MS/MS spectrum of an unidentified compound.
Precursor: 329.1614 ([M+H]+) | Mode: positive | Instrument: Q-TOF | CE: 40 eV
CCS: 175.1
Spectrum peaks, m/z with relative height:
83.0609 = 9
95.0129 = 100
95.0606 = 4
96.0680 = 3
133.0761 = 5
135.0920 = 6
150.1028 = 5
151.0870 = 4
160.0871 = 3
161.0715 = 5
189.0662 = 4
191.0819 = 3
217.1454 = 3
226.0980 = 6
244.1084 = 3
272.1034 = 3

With [M+H]+ as the ion type, we get M = 329.1614 - 1.0073 = 328.1541.
A 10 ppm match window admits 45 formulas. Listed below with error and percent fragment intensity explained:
C10H20N10OS -0.3 ppm, 98%
C17H20N4O3 +1.8 ppm, 100%
C12H21ClN8O +4.4 ppm, 100%
C11H21N8O2P +4.9 ppm, 100%
C10H17FN10O2 +6.5 ppm, 100%
Equal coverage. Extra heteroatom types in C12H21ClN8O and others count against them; C17H20N4O3 stands (+1.8 ppm, RDBE 10).
What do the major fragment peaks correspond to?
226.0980 C13H12N3O+, loss of C4H9NO2
161.0715 C9H9N2O+, loss of C8H12N2O2
150.1028 C8H12N3+, loss of C9H9NO3
135.0920 C8H11N2+, loss of C9H10N2O3
133.0761 C8H9N2+, loss of C9H12N2O3
95.0129 C5H3O2+, loss of C12H18N4O
83.0609 C4H7N2+, loss of C13H14N2O3
Bond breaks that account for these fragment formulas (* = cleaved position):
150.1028 *C(c1nccn1C)N(*)C1CC1
95.0129 *C(=O)c1ccoc1
83.0609 *c1nccn1C
The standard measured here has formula C17H20N4O3 and structure Cn1ccnc1C1C(NC(=O)c2ccoc2)CCC(=O)N1C1CC1.
Other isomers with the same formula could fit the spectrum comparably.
